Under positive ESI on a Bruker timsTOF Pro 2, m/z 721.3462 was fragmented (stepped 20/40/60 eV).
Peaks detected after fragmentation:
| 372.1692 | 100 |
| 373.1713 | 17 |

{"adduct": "[2M+Na]+", "formula": "C21H23N3O2", "fragments": "372.1692 C21H23N3NaO2+"}
